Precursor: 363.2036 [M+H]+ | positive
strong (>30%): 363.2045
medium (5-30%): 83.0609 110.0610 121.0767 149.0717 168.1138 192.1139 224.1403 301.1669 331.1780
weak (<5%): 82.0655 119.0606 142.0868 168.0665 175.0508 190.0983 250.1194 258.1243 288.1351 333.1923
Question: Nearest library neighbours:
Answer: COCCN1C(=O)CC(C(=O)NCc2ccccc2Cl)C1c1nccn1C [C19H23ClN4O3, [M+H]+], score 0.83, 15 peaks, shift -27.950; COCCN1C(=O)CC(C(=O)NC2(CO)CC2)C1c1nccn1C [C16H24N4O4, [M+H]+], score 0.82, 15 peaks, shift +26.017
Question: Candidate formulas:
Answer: C13H29F3N4O2S (0.0 ppm), C15H27FN4O5 (-0.6 ppm), C11H23F5N8 (-0.7 ppm), C18H26N4O4 (+2.5 ppm), C18H27ClN6 (-6.2 ppm); 41 CHNOPSFCl formulas within 10 ppm
Question: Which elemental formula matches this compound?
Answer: C18H26N4O4
Question: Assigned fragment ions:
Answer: 301.1669 C16H21N4O2+, 149.0717 C8H9N2O+, 121.0767 C7H9N2+
Question: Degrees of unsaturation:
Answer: 8
Question: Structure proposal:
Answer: COCCN1C(=O)CC(C(=O)NCC2=CCCOC2)C1c1nccn1C
Question: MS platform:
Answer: Bruker timsTOF Pro 2
Question: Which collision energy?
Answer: 20/40/60 eV combined
Question: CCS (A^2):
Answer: 188.6
